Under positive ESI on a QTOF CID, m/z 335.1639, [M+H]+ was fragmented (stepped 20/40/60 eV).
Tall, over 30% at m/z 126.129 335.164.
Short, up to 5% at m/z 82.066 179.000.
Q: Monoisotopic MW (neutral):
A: 334.1560
Q: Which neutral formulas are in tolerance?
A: C17H23ClN4O (+1.7 ppm), C11H24F2N2O7 (+4.4 ppm), C14H26F4O2S (-7.0 ppm), C14H23FN2O6 (+7.8 ppm); 47 CHNOPSFCl formulas within 10 ppm
Q: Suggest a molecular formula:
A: C17H23ClN4O
Q: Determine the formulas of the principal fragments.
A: 126.129 C8H16N+; 82.066 C5H8N+
Q: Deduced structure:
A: CCN1CCC(N(C)C(=O)c2cc3cc(Cl)ccn3n2)C(C)C1
